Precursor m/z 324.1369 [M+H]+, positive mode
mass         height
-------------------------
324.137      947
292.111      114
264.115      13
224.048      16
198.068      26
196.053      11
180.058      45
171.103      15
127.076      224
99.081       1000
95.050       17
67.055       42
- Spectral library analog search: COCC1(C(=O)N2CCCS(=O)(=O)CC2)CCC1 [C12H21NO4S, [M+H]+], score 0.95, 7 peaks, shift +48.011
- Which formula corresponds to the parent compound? C17H22ClNO3
- Precursor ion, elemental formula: C17H23ClNO3+
- Number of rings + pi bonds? 7
- Which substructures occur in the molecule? amide, methoxy, benzene ring, morpholine, aryl chloride
- Structure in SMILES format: COCC1(C(=O)N2CCOC(c3cccc(Cl)c3)C2)CCC1
- Title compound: 2-(3-chlorophenyl)-4-[1-(methoxymethyl)cyclobutanecarbonyl]morpholine
- MS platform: Bruker timsTOF Pro 2
- Collision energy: 20 eV
- CCS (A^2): 176.8
